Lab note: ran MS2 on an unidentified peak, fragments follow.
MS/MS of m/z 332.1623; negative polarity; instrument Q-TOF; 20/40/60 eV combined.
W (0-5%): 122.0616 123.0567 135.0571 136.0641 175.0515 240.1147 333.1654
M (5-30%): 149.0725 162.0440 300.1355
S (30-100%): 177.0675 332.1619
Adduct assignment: [M-H]-. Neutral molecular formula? C17H23N3O4. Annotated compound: 3-(2,4-dimethyl-6-oxo-1,6-dihydropyrimidin-5-yl)-N-[2-methoxy-1-(5-methylfuran-2-yl)ethyl]propanamide. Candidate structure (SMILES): COCC(NC(=O)CCc1c(C)nc(C)[nH]c1=O)c1ccc(C)o1.
